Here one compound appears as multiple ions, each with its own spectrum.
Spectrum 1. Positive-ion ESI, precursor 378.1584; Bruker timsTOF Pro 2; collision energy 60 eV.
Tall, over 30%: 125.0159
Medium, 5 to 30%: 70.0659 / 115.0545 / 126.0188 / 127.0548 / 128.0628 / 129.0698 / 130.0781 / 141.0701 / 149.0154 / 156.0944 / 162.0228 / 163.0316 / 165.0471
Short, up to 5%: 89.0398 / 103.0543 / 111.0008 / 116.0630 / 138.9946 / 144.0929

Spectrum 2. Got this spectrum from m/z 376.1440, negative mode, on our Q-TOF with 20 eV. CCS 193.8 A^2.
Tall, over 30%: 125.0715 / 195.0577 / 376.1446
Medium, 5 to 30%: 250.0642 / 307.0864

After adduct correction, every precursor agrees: 377.1511 from 378.1584 as [M+H]+, 377.1513 from 376.1440 as [M-H]-.
Chemical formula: C19H24ClN3O3. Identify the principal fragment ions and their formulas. from the [M+H]+ precursor, 130.0781 C10H10+, 128.0628 C10H8+, 127.0548 C10H7+, 125.0159 C7H6Cl+, 70.0659 C4H8N+. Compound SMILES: O=C(NCC1(c2cccc(Cl)c2)CCOCC1)N1CC(=O)N(C2CC2)C1.
